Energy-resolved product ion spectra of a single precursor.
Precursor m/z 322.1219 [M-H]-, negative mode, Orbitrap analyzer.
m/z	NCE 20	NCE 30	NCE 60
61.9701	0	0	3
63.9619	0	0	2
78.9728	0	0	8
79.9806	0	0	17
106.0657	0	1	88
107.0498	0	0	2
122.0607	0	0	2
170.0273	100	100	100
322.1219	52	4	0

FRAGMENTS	106.0657 C7H8N-; 79.9806 H2NO2S-
FORMULA	C15H21N3O3S
SMILES	Cc1ccc(S(=O)(=O)NC(=O)NN2CC3CCCC3C2)cc1
NAME	gliclazide
